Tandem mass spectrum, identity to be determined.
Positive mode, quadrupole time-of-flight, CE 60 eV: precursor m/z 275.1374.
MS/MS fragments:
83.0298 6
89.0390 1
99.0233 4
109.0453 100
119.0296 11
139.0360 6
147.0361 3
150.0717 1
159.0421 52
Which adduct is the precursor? [M+H]+
Annotated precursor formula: C13H18F3N2O+
Proposed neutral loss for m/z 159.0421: C5H12N2O
Based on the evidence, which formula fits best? C13H17F3N2O
Functional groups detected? amide; primary amine; benzene ring; trifluoromethyl
Tentative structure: N(C)(Cc1ccccc1C(F)(F)F)C(=O)CCCN
